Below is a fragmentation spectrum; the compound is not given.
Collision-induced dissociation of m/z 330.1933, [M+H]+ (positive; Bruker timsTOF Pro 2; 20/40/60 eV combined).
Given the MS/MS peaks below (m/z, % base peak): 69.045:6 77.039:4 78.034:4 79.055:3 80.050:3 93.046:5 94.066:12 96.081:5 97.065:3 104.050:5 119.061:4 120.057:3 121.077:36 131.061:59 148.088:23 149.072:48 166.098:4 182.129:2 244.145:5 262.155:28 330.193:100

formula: C17H23N5O2
smiles: CCNc1cccnc1C(=O)NC1CC(Cn2ccnc2)CC1O
